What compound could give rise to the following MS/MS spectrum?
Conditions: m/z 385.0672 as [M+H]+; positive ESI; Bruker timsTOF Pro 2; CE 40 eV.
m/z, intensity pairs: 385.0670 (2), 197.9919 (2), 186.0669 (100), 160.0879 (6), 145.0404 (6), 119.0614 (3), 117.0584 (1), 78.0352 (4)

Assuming [M+H]+, subtracting the adduct gives 385.0672 - 1.0073 = 384.0599 Da for the neutral.
Allowing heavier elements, C18H17BrN4O fits at +3.5 ppm (RDBE 12).
Annotated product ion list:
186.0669 C10H8N3O+, loss of C8H10BrN
160.0879 C9H10N3+, loss of C9H8BrNO
78.0352 C5H4N+, loss of C13H14BrN3O
Portions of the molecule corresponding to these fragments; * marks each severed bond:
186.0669 *C(=O)c1cnn(-c2ccccn2)c1C
160.0879 *c1cnn(-c2ccccn2)c1C
78.0352 *c1ccccn1
Structure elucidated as Cc1cc(Br)cc(C)c1NC(=O)c1cnn(-c2ccccn2)c1C; its formula is C18H17BrN4O.
